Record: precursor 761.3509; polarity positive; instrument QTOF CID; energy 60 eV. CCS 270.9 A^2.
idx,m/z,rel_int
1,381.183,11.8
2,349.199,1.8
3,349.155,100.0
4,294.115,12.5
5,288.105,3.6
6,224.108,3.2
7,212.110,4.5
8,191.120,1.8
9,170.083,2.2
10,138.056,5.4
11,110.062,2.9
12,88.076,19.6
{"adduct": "[2M+H]+", "formula": "C22H24N2O4", "precursor_ion": "C44H49N4O8+", "fragments": "349.155 C21H21N2O3+, 294.115 C18H16NO3+, 88.076 C4H10NO+", "smiles": "COCCN1CC(C(=O)Nc2cccc(-c3ccc4c(c3)CCO4)c2)CC1=O", "name": "N-[3-(2,3-dihydro-1-benzofuran-5-yl)phenyl]-1-(2-methoxyethyl)-5-oxopyrrolidine-3-carboxamide"}
